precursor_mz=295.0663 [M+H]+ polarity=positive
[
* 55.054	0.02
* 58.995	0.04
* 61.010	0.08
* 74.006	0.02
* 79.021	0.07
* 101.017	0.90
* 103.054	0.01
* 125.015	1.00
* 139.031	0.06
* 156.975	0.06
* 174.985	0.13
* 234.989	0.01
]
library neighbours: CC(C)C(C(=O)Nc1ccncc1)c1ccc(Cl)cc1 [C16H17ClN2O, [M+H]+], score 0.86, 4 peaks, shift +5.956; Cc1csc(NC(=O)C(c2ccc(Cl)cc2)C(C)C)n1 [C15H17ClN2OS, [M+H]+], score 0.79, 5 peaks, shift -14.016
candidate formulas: C13H15N2O2PS (-0.6 ppm), C14H15ClN2OS (-1.2 ppm), C12H11FN4O2S (+1.2 ppm), C9H18ClF2O4P (-3.1 ppm), C10H16FN2O3PS (-4.4 ppm); 30 CHNOPSFCl formulas within 5 ppm
formula: C14H15ClN2OS
instrument: Orbitrap ID-X
collision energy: NCE 60
